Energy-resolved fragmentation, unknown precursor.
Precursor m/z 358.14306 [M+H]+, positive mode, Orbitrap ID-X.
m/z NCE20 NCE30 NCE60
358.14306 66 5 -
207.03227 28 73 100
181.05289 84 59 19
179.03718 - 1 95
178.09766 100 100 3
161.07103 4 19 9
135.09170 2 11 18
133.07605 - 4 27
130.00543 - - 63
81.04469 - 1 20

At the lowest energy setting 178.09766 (C9H12N3O+) is the base peak; at the highest, 207.03227 (C10H8ClN2O+) is.
FORMULA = C18H20ClN5O
SMILES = CCc1nc2ccc(Cl)cn2c1C(=O)N1CCCC(c2ccn[nH]2)C1
